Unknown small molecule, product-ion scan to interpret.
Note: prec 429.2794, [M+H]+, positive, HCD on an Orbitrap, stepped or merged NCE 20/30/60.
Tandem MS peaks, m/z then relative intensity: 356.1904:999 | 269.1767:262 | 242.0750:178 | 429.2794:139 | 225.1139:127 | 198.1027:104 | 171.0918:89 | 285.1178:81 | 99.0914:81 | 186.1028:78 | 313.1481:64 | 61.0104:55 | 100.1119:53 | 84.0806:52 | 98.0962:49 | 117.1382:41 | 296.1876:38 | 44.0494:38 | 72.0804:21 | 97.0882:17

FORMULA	C23H36N6S
CLASS	Organoheterocyclic compounds > Diazinanes > Piperazines
NAME	D-I03
SMILES	CCN(CC)CCNC(=S)Nc1ccc2nc(N3CCN(CC)CC3)cc(C)c2c1
